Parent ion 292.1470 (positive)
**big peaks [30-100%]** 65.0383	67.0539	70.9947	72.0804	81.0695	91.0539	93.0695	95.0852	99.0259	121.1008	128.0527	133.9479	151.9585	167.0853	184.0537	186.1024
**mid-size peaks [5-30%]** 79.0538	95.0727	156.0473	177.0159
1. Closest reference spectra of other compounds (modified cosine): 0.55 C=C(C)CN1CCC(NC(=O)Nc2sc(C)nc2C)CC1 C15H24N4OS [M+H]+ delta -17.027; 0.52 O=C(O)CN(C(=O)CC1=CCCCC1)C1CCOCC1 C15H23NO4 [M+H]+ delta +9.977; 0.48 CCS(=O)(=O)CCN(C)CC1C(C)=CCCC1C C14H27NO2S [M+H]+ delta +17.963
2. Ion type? [M+H]+
3. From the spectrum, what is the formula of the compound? C15H21N3OS
4. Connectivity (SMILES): O=C(c1csnn1)N(CCC1CC2CCC1C2)C1CC1
5. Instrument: Orbitrap ID-X
6. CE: 30% (normalized)
